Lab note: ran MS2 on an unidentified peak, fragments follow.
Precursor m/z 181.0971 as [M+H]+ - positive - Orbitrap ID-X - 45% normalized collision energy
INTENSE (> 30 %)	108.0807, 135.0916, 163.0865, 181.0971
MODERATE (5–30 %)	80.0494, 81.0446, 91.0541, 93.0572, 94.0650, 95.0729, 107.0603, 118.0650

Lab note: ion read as [M+H]+, so M = 181.0971 - 1.0073 = 180.0898 Da.
Got 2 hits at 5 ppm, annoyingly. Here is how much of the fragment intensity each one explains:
C9H12N2O2 -0.3 ppm, 100%
C4H13ClN6 +4.5 ppm, 0%
Anyone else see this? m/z 163.0865 fits C9H11N2O+ from C9H12N2O2 but nothing from C4H13ClN6.
The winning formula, C9H12N2O2, shows a -0.3 ppm deviation and RDBE 5.
Consistent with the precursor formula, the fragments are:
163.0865 C9H11N2O+, loss of water (H2O)
135.0916 C8H11N2+, loss of formic acid (or H2O + CO) (CH2O2)
118.0650 C8H8N+, loss of CH5NO2
107.0603 C6H7N2+, loss of C3H6O2 (methyl acetate or propionic acid)
81.0446 C4H5N2+, loss of C5H8O2
Structure: O=C(O)c1n[nH]c2c1CCCCC2 (C9H12N2O2).
